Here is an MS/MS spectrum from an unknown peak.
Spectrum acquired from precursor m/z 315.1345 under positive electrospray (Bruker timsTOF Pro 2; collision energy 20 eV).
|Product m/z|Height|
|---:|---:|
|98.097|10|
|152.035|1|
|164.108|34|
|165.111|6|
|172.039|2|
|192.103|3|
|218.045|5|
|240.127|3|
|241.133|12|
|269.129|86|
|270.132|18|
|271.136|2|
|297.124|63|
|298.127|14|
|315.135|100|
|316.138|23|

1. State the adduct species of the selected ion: [M+H]+
2. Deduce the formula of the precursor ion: C17H19N2O4+
3. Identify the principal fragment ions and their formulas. 297.124 C17H17N2O3+; 269.129 C16H17N2O2+; 241.133 C15H17N2O+; 164.108 C10H14NO+; 98.097 C6H12N+
4. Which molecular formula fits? C17H18N2O4
5. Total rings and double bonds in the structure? 10
6. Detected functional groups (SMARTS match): carboxylic acid, amide, pyridine, furan
7. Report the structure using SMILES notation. C(=O)(c1ccc(C(=O)O)nc1)N1CCCCCC1c1ccco1
